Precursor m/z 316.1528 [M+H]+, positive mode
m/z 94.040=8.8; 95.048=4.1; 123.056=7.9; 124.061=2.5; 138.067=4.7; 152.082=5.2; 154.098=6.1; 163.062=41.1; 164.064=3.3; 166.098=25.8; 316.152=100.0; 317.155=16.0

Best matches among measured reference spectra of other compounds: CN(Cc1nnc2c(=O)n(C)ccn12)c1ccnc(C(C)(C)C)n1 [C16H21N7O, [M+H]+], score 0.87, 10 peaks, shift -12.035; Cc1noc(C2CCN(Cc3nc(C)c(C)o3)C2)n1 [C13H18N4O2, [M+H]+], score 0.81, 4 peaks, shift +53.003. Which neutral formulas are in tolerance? C14H17N7O2 (+3.7 ppm), C18H21NO4 (-4.9 ppm), C10H23ClFN5O3 (-5.8 ppm), C12H27FNO3PS (+7.0 ppm); 34 CHNOPSFCl formulas within 10 ppm. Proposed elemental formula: C14H17N7O2. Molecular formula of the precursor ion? C14H18N7O2+. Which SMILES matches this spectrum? COc1nc(C)cc(N(C)Cc2nnc3c(=O)n(C)ccn23)n1. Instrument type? Bruker timsTOF Pro 2. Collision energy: 20/40/60 eV combined. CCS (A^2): 176.9.
